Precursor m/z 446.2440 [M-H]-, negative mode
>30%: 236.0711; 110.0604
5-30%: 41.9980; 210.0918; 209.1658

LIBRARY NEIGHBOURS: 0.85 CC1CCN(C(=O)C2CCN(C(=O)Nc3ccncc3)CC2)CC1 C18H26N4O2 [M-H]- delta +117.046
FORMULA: C27H33N3O3
SMILES: CC1CCN(C(=O)C2CCN(C(=O)Nc3cccc(-c4ccc5c(c4)CCO5)c3)CC2)CC1
INSTRUMENT: Orbitrap ID-X
COLLISION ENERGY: NCE 45
